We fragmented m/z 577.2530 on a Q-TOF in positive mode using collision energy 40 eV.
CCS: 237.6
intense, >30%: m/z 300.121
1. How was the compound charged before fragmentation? [2M+Na]+
2. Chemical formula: C15H19NO4
3. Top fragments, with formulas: 300.121 C15H19NNaO4+
